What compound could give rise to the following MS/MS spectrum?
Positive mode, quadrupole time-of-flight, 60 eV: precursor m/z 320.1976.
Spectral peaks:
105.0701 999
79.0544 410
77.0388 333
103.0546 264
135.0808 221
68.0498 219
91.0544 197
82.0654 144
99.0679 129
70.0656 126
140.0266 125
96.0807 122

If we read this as [M+H]+, the neutral should be 320.1976 - 1.0073 = 319.1903 Da.
We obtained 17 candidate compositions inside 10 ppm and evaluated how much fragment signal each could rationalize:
C10H25N9OS +0.1 ppm, 88%
C17H25N3O3 +2.3 ppm, 96%
C11H26N7O2P +5.5 ppm, 92%
C10H22FN9O2 +7.1 ppm, 88%
C12H23F2N7O -9.1 ppm, 88%
Selected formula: C17H25N3O3 (error +2.3 ppm, RDBE 7).
Annotated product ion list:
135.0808 C9H11O+, loss of C8H15N3O2
105.0701 C8H9+, loss of C9H17N3O3
103.0546 C8H7+, loss of C9H19N3O3
99.0679 C5H9NO+, loss of C12H17N2O2
91.0544 C7H7+, loss of C10H19N3O3
82.0654 C5H8N+, loss of C12H18N2O3
79.0544 C6H7+, loss of C11H19N3O3
77.0388 C6H5+, loss of C11H21N3O3; phenyl
68.0498 C4H6N+, loss of C13H20N2O3
Fragment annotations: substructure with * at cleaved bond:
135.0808 *COc1cc(C)cc(C)c1
105.0701 *c1cc(C)cc(C)c1
103.0546 *c1cc(C)cc(C)c1
This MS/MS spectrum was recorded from Cc1cc(C)cc(OCC(=O)N2CCCN(CC(N)=O)CC2)c1, which has the formula C17H25N3O3.
